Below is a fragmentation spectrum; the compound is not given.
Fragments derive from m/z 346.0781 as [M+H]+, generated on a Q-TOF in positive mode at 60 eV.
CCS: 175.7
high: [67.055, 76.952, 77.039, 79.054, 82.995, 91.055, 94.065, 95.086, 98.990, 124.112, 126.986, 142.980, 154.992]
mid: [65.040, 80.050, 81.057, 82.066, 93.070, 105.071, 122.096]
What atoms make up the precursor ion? C14H20NO5S2+. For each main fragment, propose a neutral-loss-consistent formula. 126.986 C5H3O2S+, 82.995 C4H3S+, 77.039 C6H5+. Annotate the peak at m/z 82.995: C4H3S+. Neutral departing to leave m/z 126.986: C9H17NO3S. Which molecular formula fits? C14H19NO5S2. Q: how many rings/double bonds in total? 6. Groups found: carboxylic acid; methoxy; sulfonamide; thiophene. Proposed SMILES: COCC1(C2CCC2)CN(S(=O)(=O)c2csc(C(=O)O)c2)C1. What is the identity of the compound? 4-{[3-cyclobutyl-3-(methoxymethyl)azetidin-1-yl]sulfonyl}thiophene-2-carboxylic acid.
